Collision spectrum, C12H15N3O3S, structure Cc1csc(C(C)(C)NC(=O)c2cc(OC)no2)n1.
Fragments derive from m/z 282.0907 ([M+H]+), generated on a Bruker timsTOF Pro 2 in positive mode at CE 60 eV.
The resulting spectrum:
```
• [70.997, 29]
• [72.004, 24]
• [73.012, 153]
• [100.022, 219] <C4H6NS+>
• [112.022, 172]
• [113.030, 48]
• [124.022, 62] <C6H6NS+>
• [125.030, 30] <C6H7NS+>
• [126.019, 25] <C5H4NO3+>
• [139.046, 24] <C7H9NS+>
• [140.054, 999] <C7H10NS+>
```
CCS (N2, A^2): 164.5
